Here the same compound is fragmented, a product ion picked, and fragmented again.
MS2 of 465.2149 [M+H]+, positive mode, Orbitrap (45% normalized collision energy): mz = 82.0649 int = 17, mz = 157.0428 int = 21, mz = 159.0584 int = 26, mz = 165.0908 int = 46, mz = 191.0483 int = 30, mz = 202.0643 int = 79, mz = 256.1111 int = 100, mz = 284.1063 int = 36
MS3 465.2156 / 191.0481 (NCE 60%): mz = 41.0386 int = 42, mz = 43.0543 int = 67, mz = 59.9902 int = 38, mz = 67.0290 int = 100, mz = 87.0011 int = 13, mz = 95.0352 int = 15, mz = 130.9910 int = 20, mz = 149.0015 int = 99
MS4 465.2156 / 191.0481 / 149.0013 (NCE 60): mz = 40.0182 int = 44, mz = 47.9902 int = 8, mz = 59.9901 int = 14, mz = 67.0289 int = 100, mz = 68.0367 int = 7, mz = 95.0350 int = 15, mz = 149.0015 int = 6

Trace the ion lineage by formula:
C22H33N4O5S+, minus C16H22N2O2 gives C6H11N2O3S+, minus C3H6 gives C3H5N2O3S+
Composition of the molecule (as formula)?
C22H32N4O5S
Record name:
N-[2-(3,4-DIMETHOXYPHENYL)ETHYL]-1-{[1-(PROPAN-2-YL)-1H-IMIDAZOL-4-YL]SULFONYL}PIPERIDINE-4-CARBOXAMIDE
Tentative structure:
COc1ccc(CCNC(=O)C2CCN(S(=O)(=O)c3cn(C(C)C)cn3)CC2)cc1OC
